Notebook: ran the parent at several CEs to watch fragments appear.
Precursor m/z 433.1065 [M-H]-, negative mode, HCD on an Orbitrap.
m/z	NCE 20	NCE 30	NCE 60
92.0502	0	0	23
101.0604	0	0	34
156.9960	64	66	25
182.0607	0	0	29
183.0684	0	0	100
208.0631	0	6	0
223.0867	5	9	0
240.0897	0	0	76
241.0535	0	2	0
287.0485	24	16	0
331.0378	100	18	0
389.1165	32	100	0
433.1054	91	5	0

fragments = 389.1165 C19H21N2O5S-; 331.0378 C15H11N2O5S-; 287.0485 C14H11N2O3S-; 156.9960 C6H5O3S-; 101.0604 C5H9O2-; 92.0502 C6H6N-
formula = C20H22N2O7S
smiles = CC(C)(C)C(=O)Oc1ccc(S(=O)(=O)Nc2ccccc2C(=O)NCC(=O)O)cc1
name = Sivelestat
